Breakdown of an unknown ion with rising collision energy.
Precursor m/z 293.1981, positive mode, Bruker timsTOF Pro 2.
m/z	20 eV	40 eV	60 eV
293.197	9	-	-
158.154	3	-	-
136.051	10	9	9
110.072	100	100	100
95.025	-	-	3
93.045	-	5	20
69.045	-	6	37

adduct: [M+H]+
formula: C15H24N4O2
smiles: Cc1nccc(NC(=O)NCC2CCOC2C(C)(C)C)n1
name: 3-{[(2S,3R)-2-tert-butyloxolan-3-yl]methyl}-1-(2-methylpyrimidin-4-yl)urea
